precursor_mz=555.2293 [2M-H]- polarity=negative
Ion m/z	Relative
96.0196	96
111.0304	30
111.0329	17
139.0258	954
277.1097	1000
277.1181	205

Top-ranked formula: C13H15FN4O2
Fragment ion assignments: 139.0258 C4H3N4O2-, 111.0304 C3H3N4O-, 96.0196 C3H2N3O-
Give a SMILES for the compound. CC(C)(C(=O)NCc1n[nH]c(=O)[nH]1)c1ccc(F)cc1
Which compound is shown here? 2-(4-fluorophenyl)-2-methyl-N-[(5-oxo-4,5-dihydro-1H-1,2,4-triazol-3-yl)methyl]propanamide
Instrument: Bruker timsTOF Pro 2
Energy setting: 60 eV
CCS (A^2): 218.6
